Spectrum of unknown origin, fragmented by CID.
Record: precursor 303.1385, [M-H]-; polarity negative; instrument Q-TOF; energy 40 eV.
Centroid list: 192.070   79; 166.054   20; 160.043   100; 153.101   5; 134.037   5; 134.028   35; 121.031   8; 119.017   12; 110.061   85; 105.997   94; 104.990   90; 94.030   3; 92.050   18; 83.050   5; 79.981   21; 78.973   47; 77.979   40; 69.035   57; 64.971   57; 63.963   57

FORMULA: C13H24N2O4S
SMILES: CCC(CS(=O)(=O)NC(C)Cc1c(C)noc1C)OC
NAME: N-[1-(3,5-dimethyl-1,2-oxazol-4-yl)propan-2-yl]-2-methoxybutane-1-sulfonamide
